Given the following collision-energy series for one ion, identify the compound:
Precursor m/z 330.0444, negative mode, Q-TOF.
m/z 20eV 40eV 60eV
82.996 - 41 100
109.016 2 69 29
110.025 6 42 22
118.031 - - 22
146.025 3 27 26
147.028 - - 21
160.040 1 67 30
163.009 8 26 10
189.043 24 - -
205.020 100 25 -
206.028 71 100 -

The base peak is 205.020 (C10H7NO2S-) when the collision energy is low and 82.996 (C4H3S-) when it is high.
Which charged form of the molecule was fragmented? [M-H]-
What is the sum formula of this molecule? C16H13NO5S
Top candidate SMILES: O=C(O)c1ccc(C(=O)N(Cc2ccco2)Cc2cccs2)o1
